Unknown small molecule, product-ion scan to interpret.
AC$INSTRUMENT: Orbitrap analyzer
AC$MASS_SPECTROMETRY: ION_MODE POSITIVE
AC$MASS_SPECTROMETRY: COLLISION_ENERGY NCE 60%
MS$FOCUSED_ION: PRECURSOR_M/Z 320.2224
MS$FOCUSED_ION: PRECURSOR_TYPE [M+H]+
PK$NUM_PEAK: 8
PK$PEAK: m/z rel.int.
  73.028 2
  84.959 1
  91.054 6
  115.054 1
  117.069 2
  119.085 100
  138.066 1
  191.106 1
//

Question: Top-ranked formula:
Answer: C19H29NO3
Question: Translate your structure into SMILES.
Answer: Cc1cc(C2OCCO2)c(C)cc1CNC1CCOC(C)(C)C1
